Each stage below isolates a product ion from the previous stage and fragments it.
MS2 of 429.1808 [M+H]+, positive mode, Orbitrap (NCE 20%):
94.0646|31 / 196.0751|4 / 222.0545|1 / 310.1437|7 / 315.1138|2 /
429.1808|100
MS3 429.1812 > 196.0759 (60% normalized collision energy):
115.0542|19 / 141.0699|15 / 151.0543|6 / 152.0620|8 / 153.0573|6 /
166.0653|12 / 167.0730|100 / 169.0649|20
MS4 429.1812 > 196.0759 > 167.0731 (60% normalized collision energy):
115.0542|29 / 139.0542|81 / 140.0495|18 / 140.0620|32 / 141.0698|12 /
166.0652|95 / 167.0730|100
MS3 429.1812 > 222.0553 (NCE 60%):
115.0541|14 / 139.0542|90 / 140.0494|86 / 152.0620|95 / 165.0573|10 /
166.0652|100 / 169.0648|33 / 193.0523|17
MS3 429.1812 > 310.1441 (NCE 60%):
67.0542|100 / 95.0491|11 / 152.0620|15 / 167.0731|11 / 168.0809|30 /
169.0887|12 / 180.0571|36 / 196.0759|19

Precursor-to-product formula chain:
C26H25N2O4+ -(C13H15NO3)-> C13H10NO+ -(CHO)-> C12H9N+
C26H25N2O4+ -(C12H17NO2)-> C14H8NO2+
C26H25N2O4+ -(C7H5NO)-> C19H20NO3+
Formula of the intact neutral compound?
C26H24N2O4
Write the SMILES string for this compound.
O=C(c1ccc(-c2ccc(NC(=O)Nc3ccccc3)cc2)cc1)C1CCCC1C(=O)O
